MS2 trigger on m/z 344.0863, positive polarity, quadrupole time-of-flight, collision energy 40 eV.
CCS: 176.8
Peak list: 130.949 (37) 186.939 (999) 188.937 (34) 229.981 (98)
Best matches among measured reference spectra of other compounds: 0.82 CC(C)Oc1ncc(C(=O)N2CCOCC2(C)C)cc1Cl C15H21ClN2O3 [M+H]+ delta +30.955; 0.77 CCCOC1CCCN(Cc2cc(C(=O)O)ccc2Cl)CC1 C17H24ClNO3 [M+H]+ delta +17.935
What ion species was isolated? [M+H]+
Composition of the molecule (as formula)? C15H22BrNO3
Degree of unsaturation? 5
SMILES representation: Cc1cc(Br)oc1C(=O)NCCOC1CCCCCC1
